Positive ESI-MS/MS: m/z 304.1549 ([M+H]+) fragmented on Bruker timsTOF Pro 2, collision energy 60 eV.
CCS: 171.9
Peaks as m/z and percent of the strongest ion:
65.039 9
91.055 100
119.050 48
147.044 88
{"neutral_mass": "303.1471", "precursor_ion": "C17H22NO4+", "diagnostic_ions": "91.055 = benzyl/tropylium", "formula": "C17H21NO4", "smiles": "CCOC(=O)C1(NC(=O)c2ccc3c(c2)CCO3)CCCC1"}
